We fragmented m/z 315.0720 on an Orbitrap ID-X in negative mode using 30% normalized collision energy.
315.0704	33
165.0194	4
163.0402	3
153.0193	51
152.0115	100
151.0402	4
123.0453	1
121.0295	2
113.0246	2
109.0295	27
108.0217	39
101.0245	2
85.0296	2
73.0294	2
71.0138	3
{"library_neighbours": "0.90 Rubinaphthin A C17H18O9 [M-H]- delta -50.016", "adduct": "[M-H]-", "formula": "C13H16O9", "neutral_losses": "C6H10O5 (an anhydrohexose) to 153.0193", "diagnostic_ions": "113.0246 = hexuronic-acid or hexose ring fragment", "class": "Carbohydrates and carbohydrate conjugates", "groups": "carboxylic acid; phenol; alcohol; glycoside; benzene ring", "smiles": "O(c1ccc(O)c(C(=O)O)c1)C1OC(CO)C(O)C(O)C1O"}
